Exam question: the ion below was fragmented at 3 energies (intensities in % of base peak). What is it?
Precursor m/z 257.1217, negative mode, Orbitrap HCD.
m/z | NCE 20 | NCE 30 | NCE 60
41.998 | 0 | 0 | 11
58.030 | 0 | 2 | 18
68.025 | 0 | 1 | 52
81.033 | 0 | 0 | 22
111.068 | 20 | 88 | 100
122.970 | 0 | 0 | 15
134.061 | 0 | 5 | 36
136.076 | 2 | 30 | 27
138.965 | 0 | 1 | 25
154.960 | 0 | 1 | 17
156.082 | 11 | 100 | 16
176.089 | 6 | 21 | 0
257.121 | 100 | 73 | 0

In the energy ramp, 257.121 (C11H15F2N4O-) starts as the base peak and 111.068 (C4H7N4-) ends as it.
ADDUCT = [M-H]-
FRAGMENTS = 136.076 C8H10NO-; 134.061 C8H8NO-; 111.068 C4H7N4-; 81.033 C3H3N3-; 68.025 C2H2N3-; 58.030 C2H4NO-; 41.998 CNO-
FORMULA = C11H16F2N4O
SMILES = CN(Cc1ncn[nH]1)C(=O)C1CCC(F)(F)CC1
